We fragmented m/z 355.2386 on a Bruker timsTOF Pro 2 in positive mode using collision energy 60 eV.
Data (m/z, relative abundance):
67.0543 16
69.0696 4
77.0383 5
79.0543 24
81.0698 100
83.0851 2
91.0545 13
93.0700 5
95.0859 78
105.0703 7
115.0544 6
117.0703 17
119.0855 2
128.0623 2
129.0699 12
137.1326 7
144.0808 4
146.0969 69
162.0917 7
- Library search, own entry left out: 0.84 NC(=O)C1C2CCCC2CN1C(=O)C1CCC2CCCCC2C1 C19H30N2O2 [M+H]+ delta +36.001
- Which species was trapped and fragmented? [M+H]+
- Give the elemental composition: C22H30N2O2
- Formula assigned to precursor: C22H31N2O2+
- Give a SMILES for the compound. NC(=O)C1(c2ccccc2)CCN(C(=O)C2CCCC3CCCCC32)C1
- Structure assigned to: 1-(decahydronaphthalene-1-carbonyl)-3-phenylpyrrolidine-3-carboxamide
